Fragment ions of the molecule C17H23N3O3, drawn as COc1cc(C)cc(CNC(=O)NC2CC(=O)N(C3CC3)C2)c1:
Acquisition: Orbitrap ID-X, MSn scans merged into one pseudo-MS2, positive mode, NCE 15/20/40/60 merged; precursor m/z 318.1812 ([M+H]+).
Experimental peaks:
124.0755 100 "C7H10NO+"
96.0805 55 "C6H10N+"
135.0803 47 "C9H11O+"
56.0493 37 "C3H6N+"
175.1117 23
91.0541 22 "C7H7+"
141.1021 21 "C7H13N2O+"
195.1127 20 "C10H15N2O2+"
